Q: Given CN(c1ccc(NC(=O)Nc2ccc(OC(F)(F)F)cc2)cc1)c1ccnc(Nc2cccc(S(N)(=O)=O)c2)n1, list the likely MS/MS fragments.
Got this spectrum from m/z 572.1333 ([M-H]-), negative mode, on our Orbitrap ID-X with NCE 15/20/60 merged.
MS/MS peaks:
	m/z: 41.0139 abundance: 2 id: CHN2-
	m/z: 79.9808 abundance: 6 id: H2NO2S-
	m/z: 84.9902 abundance: 7 id: CF3O-
	m/z: 132.0564 abundance: 8 id: C7H6N3-
	m/z: 196.0183 abundance: 6
	m/z: 210.0339 abundance: 35
	m/z: 263.0608 abundance: 2 id: C11H11N4O2S-
	m/z: 290.1279 abundance: 14
	m/z: 353.0818 abundance: 14
	m/z: 369.1124 abundance: 100
	m/z: 395.0918 abundance: 43
	m/z: 572.1320 abundance: 13 id: C25H21F3N7O4S-
